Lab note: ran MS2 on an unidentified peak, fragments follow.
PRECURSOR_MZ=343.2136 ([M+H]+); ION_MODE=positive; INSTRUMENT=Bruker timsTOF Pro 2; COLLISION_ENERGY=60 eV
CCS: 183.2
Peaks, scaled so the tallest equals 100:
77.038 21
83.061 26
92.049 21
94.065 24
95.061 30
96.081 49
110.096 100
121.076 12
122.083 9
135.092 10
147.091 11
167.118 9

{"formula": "C19H26N4O2", "rdbe": "9", "groups": "amide; tertiary amine; benzene ring; piperidine; imidazole", "smiles": "CN1CCCC(CNC(=O)COc2ccccc2)C1c1cncn1C"}
